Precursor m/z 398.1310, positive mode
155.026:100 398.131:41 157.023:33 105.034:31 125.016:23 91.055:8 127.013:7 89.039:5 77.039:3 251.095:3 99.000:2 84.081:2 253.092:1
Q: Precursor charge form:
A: [M+H]+
Q: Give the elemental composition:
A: C18H24ClN3O3S
Q: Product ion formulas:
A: 155.026 C8H8ClO+, 125.016 C7H6Cl+, 105.034 C7H5O+, 91.055 C7H7+, 89.039 C7H5+
Q: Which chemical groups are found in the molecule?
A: methoxy; sulfonamide; benzene ring; pyrazole; aryl chloride
Q: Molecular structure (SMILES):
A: CCN(C1CC1)S(=O)(=O)c1c(C)nn(Cc2cccc(OC)c2Cl)c1C
Q: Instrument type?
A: Bruker timsTOF Pro 2
Q: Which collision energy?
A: stepped 20/40/60 eV
Q: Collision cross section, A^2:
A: 189.6
